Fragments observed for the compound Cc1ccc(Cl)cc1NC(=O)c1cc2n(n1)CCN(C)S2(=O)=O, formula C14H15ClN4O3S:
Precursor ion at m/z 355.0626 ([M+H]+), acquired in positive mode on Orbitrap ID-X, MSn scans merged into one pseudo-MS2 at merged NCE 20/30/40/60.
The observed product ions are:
232.039|100%
214.028|76% = C7H8N3O3S+
57.057|23% = C3H7N+
65.002|15%
68.979|12%
72.974|12%
56.049|10% = C3H6N+
53.039|5%
96.974|5%
42.034|4% = C2H4N+
72.044|3%
192.991|3%
53.002|3%
355.064|3%
161.001|3%
142.991|3% = C4H3N2O2S+
